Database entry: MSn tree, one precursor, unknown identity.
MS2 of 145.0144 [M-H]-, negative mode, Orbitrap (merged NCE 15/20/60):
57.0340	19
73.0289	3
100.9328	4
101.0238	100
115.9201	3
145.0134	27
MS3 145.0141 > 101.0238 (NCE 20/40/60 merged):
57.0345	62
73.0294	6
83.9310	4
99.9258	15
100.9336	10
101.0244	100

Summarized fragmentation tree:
C5H5O5- -(CO2)-> C4H5O3-
Formula: C5H6O5
Np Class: Fatty acids / Fatty Acids and Conjugates
Smiles: OC(=O)C(=O)CCC(=O)O
Name: 2-ketoglutaric acid
Reported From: Caenorhabditis elegans, Oryza sativa, Homo sapiens and 4 more
